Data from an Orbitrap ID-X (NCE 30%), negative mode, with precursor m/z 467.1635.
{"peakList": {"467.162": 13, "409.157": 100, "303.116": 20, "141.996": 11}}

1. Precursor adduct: [M-H]-
2. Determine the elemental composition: C25H28N2O5S
3. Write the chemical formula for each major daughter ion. 409.157 C23H25N2O3S-, 141.996 C5H4NO2S-
4. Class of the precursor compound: Phenoxyacetic acid derivatives
5. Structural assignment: CC(C)(C)c1ccc(CN(Cc2cccc(OCC(=O)O)c2)S(=O)(=O)c2cccnc2)cc1
6. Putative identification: Evatanepag
